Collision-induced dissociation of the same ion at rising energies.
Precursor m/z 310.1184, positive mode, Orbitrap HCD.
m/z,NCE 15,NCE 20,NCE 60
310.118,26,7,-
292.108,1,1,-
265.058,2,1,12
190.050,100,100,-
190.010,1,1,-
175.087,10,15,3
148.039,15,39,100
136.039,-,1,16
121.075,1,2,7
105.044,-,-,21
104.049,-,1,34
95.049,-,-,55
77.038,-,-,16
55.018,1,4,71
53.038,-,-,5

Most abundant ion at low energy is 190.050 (C10H8NO3+); at high energy it is 148.039 (C8H6NO2+).
What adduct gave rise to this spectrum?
[M+H]+
Candidate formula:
C17H15N3O3
In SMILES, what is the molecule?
c1ccc2c(c1)oc(=O)n2CCC(=O)NN=Cc1ccccc1
